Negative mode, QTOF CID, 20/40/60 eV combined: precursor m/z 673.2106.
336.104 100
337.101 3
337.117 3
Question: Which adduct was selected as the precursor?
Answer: [2M-H]-
Question: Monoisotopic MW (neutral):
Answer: 337.1096
Question: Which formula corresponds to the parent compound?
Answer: C15H19N3O4S
